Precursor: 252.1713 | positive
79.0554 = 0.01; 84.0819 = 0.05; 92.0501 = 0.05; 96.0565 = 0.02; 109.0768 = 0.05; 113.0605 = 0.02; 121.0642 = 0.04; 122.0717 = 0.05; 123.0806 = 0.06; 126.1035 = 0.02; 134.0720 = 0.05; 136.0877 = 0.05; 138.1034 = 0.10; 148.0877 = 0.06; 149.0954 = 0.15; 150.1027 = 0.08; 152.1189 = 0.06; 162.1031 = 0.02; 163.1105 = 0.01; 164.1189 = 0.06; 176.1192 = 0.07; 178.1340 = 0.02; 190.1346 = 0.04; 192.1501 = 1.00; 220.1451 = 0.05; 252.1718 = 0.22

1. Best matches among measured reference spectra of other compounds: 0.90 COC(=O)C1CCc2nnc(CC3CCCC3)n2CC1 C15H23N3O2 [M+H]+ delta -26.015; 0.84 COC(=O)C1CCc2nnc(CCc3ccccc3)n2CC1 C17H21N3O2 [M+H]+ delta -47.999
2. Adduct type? [M+H]+
3. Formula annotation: C13H21N3O2
4. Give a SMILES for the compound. COC(=O)C1CCc2nnc(CC(C)C)n2CC1
5. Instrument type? Bruker timsTOF Pro 2
6. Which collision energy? 40 eV
7. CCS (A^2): 158.9
